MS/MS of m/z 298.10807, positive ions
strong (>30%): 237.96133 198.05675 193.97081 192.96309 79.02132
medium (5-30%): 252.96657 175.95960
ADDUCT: [M+Na]+
CANDIDATE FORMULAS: C15H18ClN3 (-0.3 ppm), C12H21NO4S (-1.0 ppm), C10H15F2N5O2 (-1.9 ppm), C9H19F2NO6 (+2.9 ppm), C13H22FNS2 (+3.9 ppm); 8 CHNOPSFCl formulas within 5 ppm
FORMULA: C12H21NO4S
RDBE: 3
INSTRUMENT: Orbitrap ID-X
COLLISION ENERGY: 30% (normalized)
